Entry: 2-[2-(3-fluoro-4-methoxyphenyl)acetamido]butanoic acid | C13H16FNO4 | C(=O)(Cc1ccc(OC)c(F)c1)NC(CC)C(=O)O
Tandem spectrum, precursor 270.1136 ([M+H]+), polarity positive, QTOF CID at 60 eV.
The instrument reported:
139.0549 (100)
77.0387 (93)
96.0372 (75)
124.0325 (26)
83.0296 (16)
109.0461 (16)
105.0326 (16)
105.0358 (12)
95.0291 (8)
75.0224 (6)
91.0534 (5)
91.0556 (4)
70.0218 (3)
92.0594 (3)
109.0556 (2)
141.0611 (2)
Ion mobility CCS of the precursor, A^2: 161.3
